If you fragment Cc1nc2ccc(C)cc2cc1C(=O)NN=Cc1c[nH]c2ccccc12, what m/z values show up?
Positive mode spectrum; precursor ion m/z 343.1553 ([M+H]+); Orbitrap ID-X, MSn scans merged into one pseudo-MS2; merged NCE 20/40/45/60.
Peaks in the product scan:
+++, 30-100%: 156.081 [C11H10N+] 158.096 [C11H12N+] 184.076 [C12H10NO+] 199.087 [C12H11N2O+] 343.154 [C21H19N4O+]
++, 5-30%: 91.054 115.054 128.062 129.070 141.057 [C10H7N+] 157.088 [C11H11N+] 171.092 [C11H11N2+]
